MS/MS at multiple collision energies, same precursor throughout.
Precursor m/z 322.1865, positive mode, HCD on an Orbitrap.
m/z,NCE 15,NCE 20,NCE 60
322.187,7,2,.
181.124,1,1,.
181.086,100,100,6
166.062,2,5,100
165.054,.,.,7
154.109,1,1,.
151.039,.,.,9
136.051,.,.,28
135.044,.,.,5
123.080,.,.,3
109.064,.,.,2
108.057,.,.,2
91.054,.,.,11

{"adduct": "[M+H]+", "fragments": "181.086 C10H13O3+, 91.054 C7H7+", "formula": "C15H23N5O3", "smiles": "CCCCn1nnnc1NCc1ccc(OC)c(OC)c1OC"}
